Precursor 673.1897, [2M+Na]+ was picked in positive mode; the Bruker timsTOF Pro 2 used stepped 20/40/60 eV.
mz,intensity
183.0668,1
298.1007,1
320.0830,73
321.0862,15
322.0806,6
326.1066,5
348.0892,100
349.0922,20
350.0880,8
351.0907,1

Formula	C16H15N5OS
Fragments	348.0892 C16H15N5NaOS+
Groups	amide, benzene ring, thiophene
Smiles	O=C(Cn1nnc(-c2cccs2)n1)N1CCc2ccccc2C1
